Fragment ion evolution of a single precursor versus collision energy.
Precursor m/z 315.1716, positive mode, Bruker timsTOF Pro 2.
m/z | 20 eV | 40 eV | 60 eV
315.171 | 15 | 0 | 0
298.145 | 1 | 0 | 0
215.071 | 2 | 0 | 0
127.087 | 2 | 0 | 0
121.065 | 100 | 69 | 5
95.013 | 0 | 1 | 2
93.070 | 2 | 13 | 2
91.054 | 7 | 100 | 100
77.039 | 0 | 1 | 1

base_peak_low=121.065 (C8H9O+); base_peak_high=91.054 (C7H7+)
What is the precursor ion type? [M+H]+. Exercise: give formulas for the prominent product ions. 121.065 C8H9O+; 93.070 C7H9+; 91.054 C7H7+. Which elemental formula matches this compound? C18H22N2O3. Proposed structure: COc1ccccc1CNC1CCN(C(=O)c2ccco2)CC1.
